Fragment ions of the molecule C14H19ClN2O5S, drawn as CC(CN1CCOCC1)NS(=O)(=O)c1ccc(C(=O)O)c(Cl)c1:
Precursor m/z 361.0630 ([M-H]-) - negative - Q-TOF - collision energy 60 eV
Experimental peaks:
68.0247(2);79.9585(7) O3S-;92.0501(2) C6H6N-;138.9852(15) C6H3O2S-;154.9803(11) C6H3O3S-;
189.9498(100) C6H3ClO3S-;203.9672(3);210.9942(4);216.9727(16);217.9812(3);
226.0180(19) C9H8NO4S-;259.9806(5) C9H7ClNO4S-;281.0933(3);281.0993(5) C13H17N2O3S-
